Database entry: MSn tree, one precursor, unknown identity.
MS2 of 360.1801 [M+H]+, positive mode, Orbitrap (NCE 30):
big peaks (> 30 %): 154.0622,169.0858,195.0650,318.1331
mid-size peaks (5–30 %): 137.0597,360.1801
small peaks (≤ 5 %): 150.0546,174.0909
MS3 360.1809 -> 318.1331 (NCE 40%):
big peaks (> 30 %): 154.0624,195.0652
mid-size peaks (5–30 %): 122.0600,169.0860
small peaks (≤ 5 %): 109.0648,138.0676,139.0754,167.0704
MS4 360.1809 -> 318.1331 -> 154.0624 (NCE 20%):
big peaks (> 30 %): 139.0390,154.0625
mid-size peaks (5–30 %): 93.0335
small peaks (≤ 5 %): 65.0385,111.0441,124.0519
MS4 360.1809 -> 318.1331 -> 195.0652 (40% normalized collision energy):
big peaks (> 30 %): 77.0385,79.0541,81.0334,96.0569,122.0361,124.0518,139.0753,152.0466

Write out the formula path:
C20H26NO5+ -(C3H6)-> C17H20NO5+ -(C9H10NO2)-> C8H10O3+
C20H26NO5+ -(C3H6)-> C17H20NO5+ -(C7H9NO)-> C10H11O4+
{"formula": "C20H25NO5", "smiles": "COc1cc(C(=O)Nc2cc(C)c(O)cc2C(C)C)cc(OC)c1OC"}
